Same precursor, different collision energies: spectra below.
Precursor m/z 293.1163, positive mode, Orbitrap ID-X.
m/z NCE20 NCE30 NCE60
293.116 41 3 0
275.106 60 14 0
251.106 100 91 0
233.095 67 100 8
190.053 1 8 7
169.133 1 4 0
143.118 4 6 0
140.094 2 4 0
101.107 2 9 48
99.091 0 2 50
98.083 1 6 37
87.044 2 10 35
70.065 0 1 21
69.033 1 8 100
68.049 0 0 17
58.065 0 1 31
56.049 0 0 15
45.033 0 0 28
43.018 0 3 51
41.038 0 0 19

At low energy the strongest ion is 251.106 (C9H19N2O4S+), but at high energy 69.033 (C4H5O+) outgrows it.
Adduct: [M+H]+
Fragments: 275.106 C11H19N2O4S+; 251.106 C9H19N2O4S+; 233.095 C9H17N2O3S+; 101.107 C5H13N2+; 99.091 C5H11N2+; 98.083 C5H10N2+; 87.044 C4H7O2+; 70.065 C4H8N+
Formula: C11H20N2O5S
Smiles: CC(=O)N1CCCN(S(=O)(=O)CCCC(=O)O)CC1
